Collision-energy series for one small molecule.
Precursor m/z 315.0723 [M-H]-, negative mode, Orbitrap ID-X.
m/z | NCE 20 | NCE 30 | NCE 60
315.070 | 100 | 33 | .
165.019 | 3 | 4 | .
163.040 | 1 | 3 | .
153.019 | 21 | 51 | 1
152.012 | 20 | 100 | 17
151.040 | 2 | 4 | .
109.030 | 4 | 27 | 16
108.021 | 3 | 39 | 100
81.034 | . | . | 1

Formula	C13H16O9
Smiles	OC(=O)c1cc(OC2OC(CO)C(O)C(O)C2O)ccc1O
